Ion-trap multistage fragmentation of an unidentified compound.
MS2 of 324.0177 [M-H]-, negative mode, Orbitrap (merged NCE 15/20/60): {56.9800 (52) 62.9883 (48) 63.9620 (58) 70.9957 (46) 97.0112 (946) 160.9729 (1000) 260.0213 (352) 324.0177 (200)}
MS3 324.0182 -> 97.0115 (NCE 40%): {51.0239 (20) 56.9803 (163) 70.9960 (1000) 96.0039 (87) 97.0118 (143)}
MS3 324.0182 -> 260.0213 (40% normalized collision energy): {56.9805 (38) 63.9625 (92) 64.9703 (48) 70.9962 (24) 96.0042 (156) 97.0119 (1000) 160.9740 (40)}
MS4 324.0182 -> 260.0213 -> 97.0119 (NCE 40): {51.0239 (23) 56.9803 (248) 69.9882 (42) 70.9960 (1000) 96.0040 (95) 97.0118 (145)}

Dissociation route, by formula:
C11H12F2NO4S2- -(C6H7F2NO4S)-> C5H5S-
C11H12F2NO4S2- -(CHFO2)-> C10H11FNO2S2- -(C5H6FNO2S)-> C5H5S-
formula	C11H13F2NO4S2
smiles	Cc1ccsc1S(=O)(=O)N1CCC(C(=O)O)C(F)(F)C1
